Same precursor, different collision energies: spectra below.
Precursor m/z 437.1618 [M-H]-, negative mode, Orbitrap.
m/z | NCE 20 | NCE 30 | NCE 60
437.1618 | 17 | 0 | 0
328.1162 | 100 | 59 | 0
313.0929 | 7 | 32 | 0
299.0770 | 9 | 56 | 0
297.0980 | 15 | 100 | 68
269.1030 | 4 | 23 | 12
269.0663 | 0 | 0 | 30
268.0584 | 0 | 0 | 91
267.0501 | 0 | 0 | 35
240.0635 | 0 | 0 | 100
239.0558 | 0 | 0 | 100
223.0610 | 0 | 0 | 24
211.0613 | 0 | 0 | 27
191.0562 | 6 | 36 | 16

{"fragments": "313.0929 C15H13N4O4-, 297.0980 C15H13N4O3-, 269.0663 C13H9N4O3-, 211.0613 C11H7N4O-", "formula": "C23H23FN4O4", "smiles": "CCOc1cc(C2C(C(=O)OC)=C(C)Nc3ncnn32)ccc1OCc1ccccc1F"}
